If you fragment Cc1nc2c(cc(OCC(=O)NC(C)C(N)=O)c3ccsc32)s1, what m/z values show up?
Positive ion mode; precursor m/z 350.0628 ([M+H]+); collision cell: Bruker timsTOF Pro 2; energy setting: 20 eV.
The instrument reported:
219.989, 9
234.005, 20
262.000, 100
305.042, 61
333.037, 22
350.064, 28
